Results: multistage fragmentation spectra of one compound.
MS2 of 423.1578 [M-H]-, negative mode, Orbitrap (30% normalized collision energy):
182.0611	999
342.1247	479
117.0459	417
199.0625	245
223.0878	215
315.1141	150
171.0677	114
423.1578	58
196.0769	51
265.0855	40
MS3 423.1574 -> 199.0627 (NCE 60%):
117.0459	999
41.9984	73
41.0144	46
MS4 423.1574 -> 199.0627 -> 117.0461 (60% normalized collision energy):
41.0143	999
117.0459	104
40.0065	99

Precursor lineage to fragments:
C24H19N6O2- -(C14H12N2O)-> C10H7N4O- -(C3H2N2O)-> C7H5N2-
FORMULA	C24H20N6O2
SMILES	c1ccccc1-n1cnnc1CNC(=O)c1cc(-c2ccc(C)cc2)nc2onc(C)c12
